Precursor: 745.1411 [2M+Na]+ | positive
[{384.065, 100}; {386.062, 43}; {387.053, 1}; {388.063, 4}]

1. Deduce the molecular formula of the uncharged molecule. C15H20ClNO5S
2. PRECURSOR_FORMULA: C30H40Cl2N2NaO10S2+
3. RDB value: 6
4. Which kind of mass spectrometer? Bruker timsTOF Pro 2
5. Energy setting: stepped 20/40/60 eV
6. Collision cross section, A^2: 267.8
